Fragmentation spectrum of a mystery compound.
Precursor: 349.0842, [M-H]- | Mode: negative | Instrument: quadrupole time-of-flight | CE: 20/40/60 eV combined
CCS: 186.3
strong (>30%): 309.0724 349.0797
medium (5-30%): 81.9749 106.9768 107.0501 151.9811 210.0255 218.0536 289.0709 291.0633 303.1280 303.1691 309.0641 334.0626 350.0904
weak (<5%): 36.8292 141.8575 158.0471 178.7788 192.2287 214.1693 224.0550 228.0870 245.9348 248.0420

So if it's [M-H]-, the molecule itself is 349.0842 + 1.0073 = 350.0915 Da.
113 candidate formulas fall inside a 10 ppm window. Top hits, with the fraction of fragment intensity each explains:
C14H17F3N2O3S +0.8 ppm, 82%
C11H22Cl2F2N4S +1.3 ppm, 76%
C10H16F2N8S2 +2.1 ppm, 75%
C11H18F4N2O4S -2.5 ppm, 76%
best_formula=C14H17F3N2O3S ppm_error=+0.8 rdbe=6
Diagnostic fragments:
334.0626 C13H13F3N2O3S-, loss of a methyl radical (CH3)
309.0724 C14H14FN2O3S-, loss of F2H2
107.0501 C7H7O-, loss of C7H9F3N2O2S
81.9749 C3NS-, loss of C11H16F3NO3
Fragment-to-structure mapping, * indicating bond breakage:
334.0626 *N(Cc1nc(C(F)(F)F)cs1)C(=O)C1CCC(C(=O)O)CC1
81.9749 *c1csc(*)n1
This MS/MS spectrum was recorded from CN(Cc1nc(C(F)(F)F)cs1)C(=O)C1CCC(C(=O)O)CC1, which has the formula C14H17F3N2O3S.
